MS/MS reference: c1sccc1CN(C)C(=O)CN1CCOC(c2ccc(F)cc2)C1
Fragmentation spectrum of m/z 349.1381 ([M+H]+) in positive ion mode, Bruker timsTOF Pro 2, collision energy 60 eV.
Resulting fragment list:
77.0394 4
97.0112 100 C5H5S+
103.0549 22
109.0455 63 C7H6F+
115.0550 5
123.0608 17 C8H8F+
127.0547 24 C10H7+
128.0628 3
133.0449 11 C9H6F+
135.0487 18
135.0612 16 C9H8F+
136.0555 12 C8H7FN+
146.0540 11 C10H7F+
147.0612 8 C10H8F+
148.0566 34 C9H7FN+
149.0641 9
150.0709 5 C9H9FN+
162.0722 3 C10H9FN+
164.0878 14 C10H11FN+
194.0974 9 C11H13FNO+
